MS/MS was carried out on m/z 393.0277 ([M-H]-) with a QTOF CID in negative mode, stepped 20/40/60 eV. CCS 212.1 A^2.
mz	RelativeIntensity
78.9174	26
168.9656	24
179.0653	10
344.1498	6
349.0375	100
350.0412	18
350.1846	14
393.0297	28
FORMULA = C17H19BrN2O2S
FRAGMENTS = 349.0375 C16H18BrN2S-, 168.9656 C7H6Br-, 78.9174 Br-
SMILES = O=C(O)c1csc(CN2CCCCC2Cc2cccc(Br)c2)n1
NAME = 2-({2-[(3-bromophenyl)methyl]piperidin-1-yl}methyl)-1,3-thiazole-4-carboxylic acid
